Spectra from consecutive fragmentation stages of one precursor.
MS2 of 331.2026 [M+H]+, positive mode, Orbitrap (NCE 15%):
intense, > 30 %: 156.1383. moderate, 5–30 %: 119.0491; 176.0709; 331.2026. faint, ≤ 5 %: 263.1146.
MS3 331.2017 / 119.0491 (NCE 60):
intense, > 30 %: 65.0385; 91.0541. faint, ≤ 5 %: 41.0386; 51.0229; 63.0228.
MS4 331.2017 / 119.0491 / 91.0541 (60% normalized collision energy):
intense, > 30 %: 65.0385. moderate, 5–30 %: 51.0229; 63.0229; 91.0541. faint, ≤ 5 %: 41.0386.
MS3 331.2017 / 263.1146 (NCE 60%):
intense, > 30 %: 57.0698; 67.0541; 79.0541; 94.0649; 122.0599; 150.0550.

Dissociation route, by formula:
C19H27N2O3+, minus C11H20N2O2 gives C8H7O+, minus CO gives C7H7+
- Molecular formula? C19H26N2O3
- Please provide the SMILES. Cc1ccccc1C(=O)NCC(=O)N1CCC(C2CCOCC2)C1
